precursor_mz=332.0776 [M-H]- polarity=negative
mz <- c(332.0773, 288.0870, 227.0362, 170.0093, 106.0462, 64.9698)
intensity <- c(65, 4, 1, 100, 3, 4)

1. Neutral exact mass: 333.0846
2. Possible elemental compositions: C14H17F2NO4S (+0.7 ppm), C8H21FN5O2PS2 (-2.9 ppm), C9H13ClFN9O2 (-4.8 ppm), C13H20Cl2F3NO (-7.6 ppm); 71 CHNOPSFCl formulas within 10 ppm
3. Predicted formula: C14H17F2NO4S
4. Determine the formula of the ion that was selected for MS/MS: C14H16F2NO4S-
5. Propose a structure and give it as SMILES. c1c(C(=O)O)ccc(C(C)C)c1S(=O)(=O)N1CC(F)C(F)C1
6. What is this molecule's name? 3-{[(3R,4S)-3,4-difluoropyrrolidin-1-yl]sulfonyl}-4-(propan-2-yl)benzoic acid
7. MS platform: Bruker timsTOF Pro 2
8. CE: stepped 20/40/60 eV
9. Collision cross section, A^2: 177.8
